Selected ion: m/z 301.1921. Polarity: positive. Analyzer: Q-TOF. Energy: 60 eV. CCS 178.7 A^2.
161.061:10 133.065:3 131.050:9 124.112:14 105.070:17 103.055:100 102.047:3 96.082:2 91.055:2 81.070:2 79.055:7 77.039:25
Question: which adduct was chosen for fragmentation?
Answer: [M+H]+
Question: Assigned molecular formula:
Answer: C18H24N2O2
Question: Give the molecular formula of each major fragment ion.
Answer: 105.070 C8H9+, 103.055 C8H7+, 77.039 C6H5+
Question: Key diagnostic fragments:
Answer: 91.055 = benzyl/tropylium; 77.039 = phenyl
Question: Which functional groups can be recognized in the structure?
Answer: amide; primary amine; benzene ring
Question: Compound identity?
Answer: N-{1-aminospiro[2.5]octan-6-yl}-3,4-dihydro-1H-2-benzopyran-5-carboxamide
Question: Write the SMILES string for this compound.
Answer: NC1CC12CCC(NC(=O)c1cccc3c1CCOC3)CC2
